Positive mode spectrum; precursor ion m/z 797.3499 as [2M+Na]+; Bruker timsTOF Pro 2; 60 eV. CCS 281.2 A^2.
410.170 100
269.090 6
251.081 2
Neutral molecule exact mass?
387.1794
Best-fit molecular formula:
C20H25N3O5
Substructures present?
carboxylic acid, amide, benzene ring, indole
Structure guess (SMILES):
c12ccccc1[nH]cc2CC(NC(C)=O)C(=O)NCC1(C(=O)O)CCOCC1
